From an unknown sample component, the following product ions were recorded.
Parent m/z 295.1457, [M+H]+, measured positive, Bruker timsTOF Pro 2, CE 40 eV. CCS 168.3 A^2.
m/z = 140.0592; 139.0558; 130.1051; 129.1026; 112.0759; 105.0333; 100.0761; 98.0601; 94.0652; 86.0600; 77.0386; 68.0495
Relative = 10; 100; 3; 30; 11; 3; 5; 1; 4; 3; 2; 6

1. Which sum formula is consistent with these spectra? C15H19FN2O3
2. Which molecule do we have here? 1-[(4aR,7aS)-octahydropyrrolo[3,4-b][1,4]oxazin-4-yl]-2-(3-fluoro-4-methoxyphenyl)ethan-1-one
3. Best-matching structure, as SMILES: COc1ccc(CC(=O)N2CCOC3CNCC32)cc1F
